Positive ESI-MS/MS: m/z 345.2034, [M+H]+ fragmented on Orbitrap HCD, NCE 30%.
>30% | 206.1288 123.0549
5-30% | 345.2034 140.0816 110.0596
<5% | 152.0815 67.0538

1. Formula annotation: C17H24N6O2
2. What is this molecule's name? 3-ETHOXY-N-[1-(1-ETHYL-1H-PYRAZOLE-5-CARBONYL)PIPERIDIN-4-YL]PYRAZIN-2-AMINE
3. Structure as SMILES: CCOc1nccnc1NC1CCN(C(=O)c2ccnn2CC)CC1
